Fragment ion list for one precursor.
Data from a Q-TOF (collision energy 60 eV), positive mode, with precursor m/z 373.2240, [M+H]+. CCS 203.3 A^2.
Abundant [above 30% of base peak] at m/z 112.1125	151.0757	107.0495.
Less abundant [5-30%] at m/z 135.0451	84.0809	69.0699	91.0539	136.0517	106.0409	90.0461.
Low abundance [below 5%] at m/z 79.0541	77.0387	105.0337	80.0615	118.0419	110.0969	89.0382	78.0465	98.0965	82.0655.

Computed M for [M+H]+: 373.2240 - 1.0073 = 372.2167
Considering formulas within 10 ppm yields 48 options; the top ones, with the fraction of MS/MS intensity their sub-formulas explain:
C13H28N10OS -0.3 ppm, 100%
C17H29FN4O4 -1.5 ppm, 100%
C20H28N4O3 +1.6 ppm, 100%
C18H33N2O4P -2.9 ppm, 100%
Tied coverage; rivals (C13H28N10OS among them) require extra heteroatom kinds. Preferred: C20H28N4O3, +1.6 ppm, RDBE 9.
Here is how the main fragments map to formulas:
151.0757 C9H11O2+, loss of C11H18N4O
136.0517 C6H6N3O+, loss of C14H23NO2
135.0451 C8H7O2+, loss of C12H22N4O
112.1125 C7H14N+, loss of C13H15N3O3
107.0495 C7H7O+, loss of C13H22N4O2; hydroxybenzyl
106.0409 C5H4N3+, loss of C15H25NO3
91.0539 C7H7+, loss of C13H22N4O3; benzyl/tropylium
84.0809 C5H10N+, loss of C15H19N3O3; tetrahydropyridinium (piperidine type)
69.0699 C5H9+, loss of C15H20N4O3
Structural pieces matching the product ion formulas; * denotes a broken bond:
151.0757 *Cc1ccc(OC)c(OC)c1
135.0451 *c1ccc(OC)c(OC)c1
112.1125 *CCN1CCCCC1
84.0809 *N1CCCCC1
It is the C20H28N4O3 compound drawn as COc1ccc(CNC(=O)c2cnn(CCN3CCCCC3)c2)cc1OC.
